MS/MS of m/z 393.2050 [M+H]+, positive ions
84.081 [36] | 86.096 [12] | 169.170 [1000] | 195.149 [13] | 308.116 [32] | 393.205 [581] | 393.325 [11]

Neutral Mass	392.1979
Candidate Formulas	C20H29ClN4O2 (-0.5 ppm), C12H31Cl2FN8O (-1.2 ppm), C18H25FN6O3 (+1.3 ppm), C16H27F3N6S (+1.8 ppm), C13H26ClFN10O (+3.5 ppm); 40 CHNOPSFCl formulas within 5 ppm
Formula	C20H29ClN4O2
Fragments	308.116 C15H19ClN3O2+; 169.170 C10H21N2+; 84.081 C5H10N+
Neutral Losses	C5H11N (piperidine) to 308.116
Smiles	O=C(NCCNC(=O)N1CCCC1CN1CCCCC1)c1ccccc1Cl
Instrument	Orbitrap ID-X
Collision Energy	NCE 20%
